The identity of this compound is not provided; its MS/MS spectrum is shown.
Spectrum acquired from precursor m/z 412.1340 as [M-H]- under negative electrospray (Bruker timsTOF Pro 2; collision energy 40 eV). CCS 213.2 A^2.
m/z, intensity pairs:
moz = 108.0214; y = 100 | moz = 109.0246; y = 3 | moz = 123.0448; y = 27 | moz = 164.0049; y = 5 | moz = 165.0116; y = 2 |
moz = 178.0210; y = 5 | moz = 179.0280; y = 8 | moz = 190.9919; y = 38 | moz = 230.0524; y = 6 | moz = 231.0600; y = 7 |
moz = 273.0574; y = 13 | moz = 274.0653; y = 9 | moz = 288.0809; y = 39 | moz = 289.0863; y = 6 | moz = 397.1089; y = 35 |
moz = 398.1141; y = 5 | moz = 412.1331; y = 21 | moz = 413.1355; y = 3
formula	C21H23N3O4S
smiles	COc1ccc(OC2CCN(C(=O)Nc3nc4c(OC)cccc4s3)CC2)cc1
name	N-(4-methoxy-1,3-benzothiazol-2-yl)-4-(4-methoxyphenoxy)piperidine-1-carboxamide
